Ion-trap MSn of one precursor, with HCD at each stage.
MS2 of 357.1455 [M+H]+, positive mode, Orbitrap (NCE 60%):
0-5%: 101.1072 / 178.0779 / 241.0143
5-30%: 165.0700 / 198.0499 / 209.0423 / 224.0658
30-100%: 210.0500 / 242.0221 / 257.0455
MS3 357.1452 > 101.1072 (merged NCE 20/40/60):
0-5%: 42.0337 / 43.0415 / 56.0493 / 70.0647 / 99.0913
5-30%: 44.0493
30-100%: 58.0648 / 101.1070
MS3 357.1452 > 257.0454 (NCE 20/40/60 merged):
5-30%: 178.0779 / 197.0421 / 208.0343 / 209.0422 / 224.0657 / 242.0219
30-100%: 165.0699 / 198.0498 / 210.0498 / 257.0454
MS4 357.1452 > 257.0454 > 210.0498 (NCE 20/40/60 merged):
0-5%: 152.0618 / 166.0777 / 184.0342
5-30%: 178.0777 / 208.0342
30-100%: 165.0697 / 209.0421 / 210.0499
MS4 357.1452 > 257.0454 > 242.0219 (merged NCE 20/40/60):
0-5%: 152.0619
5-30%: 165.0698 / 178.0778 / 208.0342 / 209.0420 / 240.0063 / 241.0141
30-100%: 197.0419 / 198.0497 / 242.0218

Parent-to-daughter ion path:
C20H25N2S2+ -(C15H12S2)-> C5H13N2+
C20H25N2S2+ -(C5H12N2)-> C15H13S2+ -(CH3S)-> C14H10S+
C20H25N2S2+ -(C5H12N2)-> C15H13S2+ -(CH3)-> C14H10S2+
Question: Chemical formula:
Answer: C20H24N2S2
Question: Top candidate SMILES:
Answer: CSc1ccc2c(c1)C(N1CCN(C)CC1)Cc1ccccc1S2
